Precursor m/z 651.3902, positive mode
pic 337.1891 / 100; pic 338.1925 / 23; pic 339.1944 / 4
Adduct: [2M+Na]+
Neutral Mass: 314.1994
Formula: C19H26N2O2
Fragments: 337.1891 C19H26N2NaO2+
Instrument: Bruker timsTOF Pro 2
Collision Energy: 40 eV
Ccs: 264.1
